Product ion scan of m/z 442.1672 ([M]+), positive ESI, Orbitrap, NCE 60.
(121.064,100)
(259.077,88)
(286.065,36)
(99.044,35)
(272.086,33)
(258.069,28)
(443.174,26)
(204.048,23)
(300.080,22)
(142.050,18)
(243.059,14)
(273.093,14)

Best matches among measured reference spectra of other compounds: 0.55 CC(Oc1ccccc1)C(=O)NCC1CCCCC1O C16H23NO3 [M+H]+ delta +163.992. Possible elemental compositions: C20H20F2N8O2 (0.0 ppm), C13H28FN8O4PS (+0.4 ppm), C22H26N4O4S (+0.6 ppm), C15H26N10O2S2 (-0.9 ppm), C23H27N2O5P (+4.5 ppm); 112 CHNOPSFCl formulas within 5 ppm. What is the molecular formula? C22H26N4O4S. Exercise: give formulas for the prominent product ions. 300.080 C15H14N3O2S+; 286.065 C14H12N3O2S+; 272.086 C14H14N3OS+; 258.069 C13H12N3OS+; 243.059 C13H11N2OS+; 142.050 C6H8NO3+; 99.044 C5H7O2+. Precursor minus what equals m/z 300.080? C7H12NO2. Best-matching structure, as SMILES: COc1ccc(-n2c(N(C)C)nc3cc(C(=O)N4CCC5(CC4)OCCO5)sc32)cc1.
